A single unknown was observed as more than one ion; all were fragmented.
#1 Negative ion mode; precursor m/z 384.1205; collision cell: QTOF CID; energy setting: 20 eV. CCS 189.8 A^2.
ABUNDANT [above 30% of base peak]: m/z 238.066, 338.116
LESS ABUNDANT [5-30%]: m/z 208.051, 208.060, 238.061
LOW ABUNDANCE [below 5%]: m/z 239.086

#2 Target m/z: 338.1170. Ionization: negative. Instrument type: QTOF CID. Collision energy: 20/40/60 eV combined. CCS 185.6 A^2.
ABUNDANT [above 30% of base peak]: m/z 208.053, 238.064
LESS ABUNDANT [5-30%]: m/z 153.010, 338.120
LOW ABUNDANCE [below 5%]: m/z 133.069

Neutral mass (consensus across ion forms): 339.1223 from 384.1205 as [M+HCOO]-, 339.1243 from 338.1170 as [M-H]-
formula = C17H22ClNO4
fragments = from the [M-H]- precursor, 238.064 C12H13ClNO2-; 208.053 C11H11ClNO-; 153.010 C8H6ClO-
smiles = C1Cc2cc(Cl)cc(C(C)NC(=O)CC3(O)CCOCC3)c2O1
